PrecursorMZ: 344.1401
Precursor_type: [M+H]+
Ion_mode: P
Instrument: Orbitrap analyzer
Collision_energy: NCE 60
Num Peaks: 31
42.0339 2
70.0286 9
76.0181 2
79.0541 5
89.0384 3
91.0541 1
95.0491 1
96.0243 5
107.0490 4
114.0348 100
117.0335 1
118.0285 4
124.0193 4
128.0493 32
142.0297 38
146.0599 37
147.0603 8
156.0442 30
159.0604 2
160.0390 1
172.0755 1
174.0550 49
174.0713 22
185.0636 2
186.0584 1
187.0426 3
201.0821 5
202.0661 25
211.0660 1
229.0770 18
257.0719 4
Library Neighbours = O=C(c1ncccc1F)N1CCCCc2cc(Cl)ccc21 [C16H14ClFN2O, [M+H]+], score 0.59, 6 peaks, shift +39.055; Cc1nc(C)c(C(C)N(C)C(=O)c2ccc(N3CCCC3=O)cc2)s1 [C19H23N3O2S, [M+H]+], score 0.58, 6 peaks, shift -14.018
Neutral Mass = 343.1332
Formula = C18H18FN3O3
Precursor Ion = C18H19FN3O3+
Fragments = 174.0550 C10H8NO2+; 146.0599 C9H8NO+; 128.0493 C9H6N+
Smiles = Cc1ccc(NC(=O)c2ccc(F)cn2)cc1C(=O)N1CCOCC1
